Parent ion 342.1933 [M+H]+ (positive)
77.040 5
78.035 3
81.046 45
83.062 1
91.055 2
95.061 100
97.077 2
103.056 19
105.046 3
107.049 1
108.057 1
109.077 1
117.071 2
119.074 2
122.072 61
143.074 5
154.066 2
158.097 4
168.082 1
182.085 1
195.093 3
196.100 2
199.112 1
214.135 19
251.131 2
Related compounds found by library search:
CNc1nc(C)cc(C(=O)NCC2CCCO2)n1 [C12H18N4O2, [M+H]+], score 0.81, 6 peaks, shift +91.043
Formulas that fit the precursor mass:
C18H23N5O2 (+2.5 ppm), C15H27ClF3N3 (+4.3 ppm), C15H29F2NO3S (+7.0 ppm); 32 CHNOPSFCl formulas within 10 ppm
Empirical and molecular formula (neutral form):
C18H23N5O2
Tentative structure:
CNc1nc(C)cc(C(=O)NC(Cc2ccccc2)C(=O)N(C)C)n1
Instrument:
Bruker timsTOF Pro 2
Collision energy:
60 eV
CCS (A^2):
191.2
